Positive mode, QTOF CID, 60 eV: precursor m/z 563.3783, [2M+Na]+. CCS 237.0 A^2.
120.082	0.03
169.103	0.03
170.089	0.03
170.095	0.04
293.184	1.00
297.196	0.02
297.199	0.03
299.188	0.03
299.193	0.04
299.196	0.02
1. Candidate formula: C14H26N2O3
2. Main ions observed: 293.184 C14H26N2NaO3+, 120.082 C8H10N+
3. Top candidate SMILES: C1(CO)CC(OC)CN1CC(=O)N1CCCCC1C
